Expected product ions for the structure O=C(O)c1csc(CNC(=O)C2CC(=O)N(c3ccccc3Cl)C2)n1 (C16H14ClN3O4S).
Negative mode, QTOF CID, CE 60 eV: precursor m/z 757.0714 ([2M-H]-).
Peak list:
m/z          intensidade
113.018      100
153.014      22
165.013      15
195.024      40
293.016      26
